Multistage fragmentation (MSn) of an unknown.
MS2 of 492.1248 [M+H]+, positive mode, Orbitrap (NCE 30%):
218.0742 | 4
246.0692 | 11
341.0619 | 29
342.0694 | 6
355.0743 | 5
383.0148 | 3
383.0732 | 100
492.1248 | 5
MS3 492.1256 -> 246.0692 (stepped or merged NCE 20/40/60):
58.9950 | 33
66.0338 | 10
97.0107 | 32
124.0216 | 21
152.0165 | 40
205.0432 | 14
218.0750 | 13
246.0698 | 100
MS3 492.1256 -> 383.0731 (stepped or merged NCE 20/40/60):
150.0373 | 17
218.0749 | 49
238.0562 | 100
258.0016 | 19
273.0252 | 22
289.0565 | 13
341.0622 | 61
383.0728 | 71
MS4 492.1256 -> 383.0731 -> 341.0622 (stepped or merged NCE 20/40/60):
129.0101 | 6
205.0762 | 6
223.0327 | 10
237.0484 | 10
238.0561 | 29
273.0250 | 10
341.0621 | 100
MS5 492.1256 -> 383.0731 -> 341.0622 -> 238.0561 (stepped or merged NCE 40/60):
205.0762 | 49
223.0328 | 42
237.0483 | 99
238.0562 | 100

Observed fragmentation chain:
C25H23ClN5O2S+ -(C13H11ClN2O)-> C12H12N3OS+
C25H23ClN5O2S+ -(C6H7NO)-> C19H16ClN4OS+ -(C2H2O)-> C17H14ClN4S+
Formula: C25H22ClN5O2S
Name: birabresib
Smiles: Cc1sc2c(c1C)C(c1ccc(Cl)cc1)=NC(CC(=O)Nc1ccc(O)cc1)c1nnc(C)n1-2
